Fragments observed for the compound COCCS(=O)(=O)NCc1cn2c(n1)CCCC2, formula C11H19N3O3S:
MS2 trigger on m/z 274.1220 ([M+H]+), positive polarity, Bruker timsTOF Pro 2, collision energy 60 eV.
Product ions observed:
Peak: 80.0501 / 5
Peak: 81.0452 / 4 (C4H5N2+)
Peak: 82.0656 / 3
Peak: 91.0547 / 4
Peak: 93.0450 / 6 (C5H5N2+)
Peak: 93.0575 / 7 (C6H7N+)
Peak: 94.0529 / 21 (C5H6N2+)
Peak: 94.0652 / 4
Peak: 106.0654 / 2 (C7H8N+)
Peak: 107.0609 / 19 (C6H7N2+)
Peak: 108.0812 / 9
Peak: 117.0576 / 2 (C8H7N+)
Peak: 118.0655 / 7 (C8H8N+)
Peak: 119.0612 / 6 (C7H7N2+)
Peak: 120.0686 / 26 (C7H8N2+)
Peak: 123.0921 / 4 (C7H11N2+)
Peak: 133.0764 / 5 (C8H9N2+)
Peak: 135.0924 / 100 (C8H11N2+)
Peak: 150.1037 / 2 (C8H12N3+)
